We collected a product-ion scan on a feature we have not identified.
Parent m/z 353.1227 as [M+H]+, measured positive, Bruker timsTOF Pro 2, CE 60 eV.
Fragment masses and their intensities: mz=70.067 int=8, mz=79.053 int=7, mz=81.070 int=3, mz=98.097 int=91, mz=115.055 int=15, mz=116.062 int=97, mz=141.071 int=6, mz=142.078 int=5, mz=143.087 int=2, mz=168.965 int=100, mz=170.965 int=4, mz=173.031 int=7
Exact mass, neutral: 352.1150
Report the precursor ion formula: C17H26BrN2O+
For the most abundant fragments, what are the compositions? 168.965 C7H6Br+, 116.062 C9H8+, 115.055 C9H7+, 98.097 C6H12N+, 70.067 C4H8N+
What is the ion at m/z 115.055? C9H7+
m/z 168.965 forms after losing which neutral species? C10H20N2O
Assigned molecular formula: C17H25BrN2O
In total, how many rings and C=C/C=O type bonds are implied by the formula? 6
Structural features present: amide, primary amine, benzene ring, piperidine, aryl bromide
Assigned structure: CC1CC(N)CCN1C(=O)CCCCc1ccc(Br)cc1
